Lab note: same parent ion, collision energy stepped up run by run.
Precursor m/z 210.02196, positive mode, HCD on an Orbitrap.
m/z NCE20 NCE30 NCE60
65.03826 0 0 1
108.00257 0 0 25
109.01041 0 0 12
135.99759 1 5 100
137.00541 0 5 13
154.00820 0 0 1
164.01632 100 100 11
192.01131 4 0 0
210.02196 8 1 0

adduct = [M+H]+
formula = C9H7NO3S
smiles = O=C(O)Cn1sc2ccccc2c1=O
